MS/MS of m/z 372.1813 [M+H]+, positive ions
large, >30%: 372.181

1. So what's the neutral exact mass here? 371.1746
2. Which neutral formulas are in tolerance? C22H21N5O (-1.6 ppm), C12H27FN5O5P (+1.7 ppm), C11H26FN7O4S (-2.9 ppm), C16H26ClN5O3 (+4.3 ppm), C15H26N5O4P (+4.8 ppm); 29 CHNOPSFCl formulas within 5 ppm
3. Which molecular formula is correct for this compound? C22H21N5O
4. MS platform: Orbitrap ID-X
5. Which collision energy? NCE 20%
